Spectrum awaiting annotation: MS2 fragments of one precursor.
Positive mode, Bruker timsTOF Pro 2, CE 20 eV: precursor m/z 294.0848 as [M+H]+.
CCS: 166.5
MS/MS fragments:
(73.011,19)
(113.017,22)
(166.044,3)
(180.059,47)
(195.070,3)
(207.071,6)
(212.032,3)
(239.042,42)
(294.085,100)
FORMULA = C12H15N5S2
SMILES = C=CCn1c(Sc2nc(CC)ns2)nnc1C1CC1
